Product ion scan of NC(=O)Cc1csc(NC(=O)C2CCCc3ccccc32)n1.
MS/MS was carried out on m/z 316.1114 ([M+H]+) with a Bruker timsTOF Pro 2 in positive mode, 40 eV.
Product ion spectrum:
Tall (above 30% of base peak):
113.0171; 131.0858; 141.0118
Medium (5-30%):
91.0544; 158.0387
Short (below 5%):
116.0620; 121.0452; 129.0698; 146.0603
